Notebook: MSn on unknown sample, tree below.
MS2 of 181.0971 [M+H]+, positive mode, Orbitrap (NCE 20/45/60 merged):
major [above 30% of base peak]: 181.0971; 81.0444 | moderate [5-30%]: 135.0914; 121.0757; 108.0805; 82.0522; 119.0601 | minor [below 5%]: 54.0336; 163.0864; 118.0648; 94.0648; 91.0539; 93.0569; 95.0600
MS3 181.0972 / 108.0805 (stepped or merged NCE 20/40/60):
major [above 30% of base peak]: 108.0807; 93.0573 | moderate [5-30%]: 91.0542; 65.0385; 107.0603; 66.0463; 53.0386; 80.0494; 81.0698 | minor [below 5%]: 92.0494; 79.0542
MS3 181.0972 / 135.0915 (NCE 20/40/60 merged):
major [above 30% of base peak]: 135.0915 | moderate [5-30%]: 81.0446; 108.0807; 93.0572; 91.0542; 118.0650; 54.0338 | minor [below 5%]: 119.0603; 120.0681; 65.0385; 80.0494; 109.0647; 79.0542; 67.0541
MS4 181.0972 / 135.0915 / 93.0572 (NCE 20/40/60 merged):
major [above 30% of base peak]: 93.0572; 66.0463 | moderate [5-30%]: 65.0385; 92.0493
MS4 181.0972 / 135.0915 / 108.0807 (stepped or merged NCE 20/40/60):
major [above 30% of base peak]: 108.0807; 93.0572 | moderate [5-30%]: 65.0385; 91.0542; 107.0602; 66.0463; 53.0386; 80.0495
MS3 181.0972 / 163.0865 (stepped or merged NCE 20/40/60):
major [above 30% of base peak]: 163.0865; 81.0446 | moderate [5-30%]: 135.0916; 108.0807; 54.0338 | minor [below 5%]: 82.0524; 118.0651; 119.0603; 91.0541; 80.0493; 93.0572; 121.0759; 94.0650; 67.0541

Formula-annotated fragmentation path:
C9H13N2O2+, minus CH2O2 gives C8H11N2+, minus C2H4N gives C6H7N+
C9H13N2O2+, minus CH2O2 gives C8H11N2+, minus CHN gives C7H10N+
C9H13N2O2+, minus H2O gives C9H11N2O+
Give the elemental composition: C9H12N2O2
Compound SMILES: O=C(O)CC1CCn2cncc2C1
